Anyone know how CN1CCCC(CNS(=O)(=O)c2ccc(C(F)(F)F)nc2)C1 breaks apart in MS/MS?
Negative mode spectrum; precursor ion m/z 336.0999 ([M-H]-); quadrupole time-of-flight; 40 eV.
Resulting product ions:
{"x": [64.9709, 142.0123, 146.0223, 161.0334, 162.0169, 192.9796, 209.9844, 232.1263, 252.1320, 272.1383, 336.1013], "rel_int": [0.04, 0.04, 0.36, 0.34, 0.11, 0.05, 0.22, 0.33, 1.00, 0.45, 0.22]}
Collision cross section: 175.2
